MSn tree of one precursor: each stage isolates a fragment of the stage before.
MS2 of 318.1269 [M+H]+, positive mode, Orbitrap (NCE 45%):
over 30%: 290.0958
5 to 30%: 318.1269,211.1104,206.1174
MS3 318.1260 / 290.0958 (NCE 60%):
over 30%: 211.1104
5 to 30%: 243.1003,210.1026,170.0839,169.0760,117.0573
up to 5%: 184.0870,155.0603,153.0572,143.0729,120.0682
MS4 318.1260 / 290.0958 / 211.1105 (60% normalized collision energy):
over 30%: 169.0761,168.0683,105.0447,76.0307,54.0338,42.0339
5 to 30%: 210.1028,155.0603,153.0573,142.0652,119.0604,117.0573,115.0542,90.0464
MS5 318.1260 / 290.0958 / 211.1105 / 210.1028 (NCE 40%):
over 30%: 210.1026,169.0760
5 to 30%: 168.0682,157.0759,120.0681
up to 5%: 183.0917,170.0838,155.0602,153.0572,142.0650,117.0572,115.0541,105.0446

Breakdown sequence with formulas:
C16H20N3O2S+, minus C2H4 gives C14H16N3O2S+, minus CH3O2S gives C13H13N3+, minus H gives C13H12N3+
Formula: C16H19N3O2S
Smiles: Cc1nc(Nc2ccc(S(C)(=O)=O)cc2)cc(C2CCC2)n1
